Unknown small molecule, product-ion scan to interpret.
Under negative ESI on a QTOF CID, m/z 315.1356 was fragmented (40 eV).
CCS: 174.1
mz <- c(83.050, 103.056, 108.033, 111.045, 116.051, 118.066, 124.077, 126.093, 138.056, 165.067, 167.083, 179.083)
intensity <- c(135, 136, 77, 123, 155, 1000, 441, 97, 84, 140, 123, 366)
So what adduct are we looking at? [M-H]-. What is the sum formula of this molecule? C17H20N2O4. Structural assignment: Cc1noc(C(C)C)c1C(=O)NC(Cc1ccccc1)C(=O)O. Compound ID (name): 2-{[3-methyl-5-(propan-2-yl)-1,2-oxazol-4-yl]formamido}-3-phenylpropanoic acid.
